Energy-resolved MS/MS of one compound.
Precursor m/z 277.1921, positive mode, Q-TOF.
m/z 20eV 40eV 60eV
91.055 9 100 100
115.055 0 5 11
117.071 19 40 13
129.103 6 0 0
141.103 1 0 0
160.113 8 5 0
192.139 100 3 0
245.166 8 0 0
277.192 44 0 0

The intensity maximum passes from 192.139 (C12H18NO+) at low energy to 91.055 (C7H7+) at high energy.
- which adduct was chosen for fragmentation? [M+H]+
- What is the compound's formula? C16H24N2O2
- Which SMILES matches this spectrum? COCC(Cc1ccccc1)N(C)CC(=O)NC1CC1
